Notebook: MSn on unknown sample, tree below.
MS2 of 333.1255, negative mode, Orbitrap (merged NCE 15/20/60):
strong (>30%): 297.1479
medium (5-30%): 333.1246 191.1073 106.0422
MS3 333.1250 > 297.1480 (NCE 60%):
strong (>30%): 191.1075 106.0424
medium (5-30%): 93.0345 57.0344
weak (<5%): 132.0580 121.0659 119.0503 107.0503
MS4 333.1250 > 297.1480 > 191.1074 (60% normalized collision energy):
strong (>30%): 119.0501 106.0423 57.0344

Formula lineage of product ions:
C19H22ClO3- -(ClH)-> C19H21O3- -(C7H6O)-> C12H15O2-
Q: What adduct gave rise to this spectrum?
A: [M+Cl]-
Q: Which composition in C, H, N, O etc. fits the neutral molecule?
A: C19H22O3
Q: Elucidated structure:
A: O=C(CCCCc1ccc(O)cc1)CCc1ccc(O)cc1
Q: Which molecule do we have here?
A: Acerogenin G
